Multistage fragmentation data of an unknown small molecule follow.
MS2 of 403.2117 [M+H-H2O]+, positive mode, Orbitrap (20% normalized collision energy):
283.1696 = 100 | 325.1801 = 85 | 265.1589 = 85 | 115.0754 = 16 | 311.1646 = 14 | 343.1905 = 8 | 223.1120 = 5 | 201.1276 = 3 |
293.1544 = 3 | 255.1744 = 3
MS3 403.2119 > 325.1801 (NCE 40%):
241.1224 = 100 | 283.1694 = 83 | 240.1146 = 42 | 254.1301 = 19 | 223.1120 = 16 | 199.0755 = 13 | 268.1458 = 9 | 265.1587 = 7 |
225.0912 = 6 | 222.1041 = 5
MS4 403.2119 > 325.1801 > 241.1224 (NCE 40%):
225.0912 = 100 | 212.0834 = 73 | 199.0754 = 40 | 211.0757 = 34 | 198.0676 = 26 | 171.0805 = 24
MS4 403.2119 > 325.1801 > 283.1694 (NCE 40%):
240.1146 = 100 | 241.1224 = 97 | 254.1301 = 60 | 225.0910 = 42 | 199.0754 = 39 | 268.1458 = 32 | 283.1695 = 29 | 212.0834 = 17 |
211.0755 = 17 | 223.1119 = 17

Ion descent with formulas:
C23H31O6+ -(C2H6O3)-> C21H25O3+ -(C5H8O)-> C16H17O2+
C23H31O6+ -(C2H6O3)-> C21H25O3+ -(C2H2O)-> C19H23O2+
{"formula": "C23H32O7", "smiles": "COC(=O)C1(C)CCC(O)C2(C)c3c(O)cc(C(C)C)cc3C(O)C(OC(C)=O)C12"}
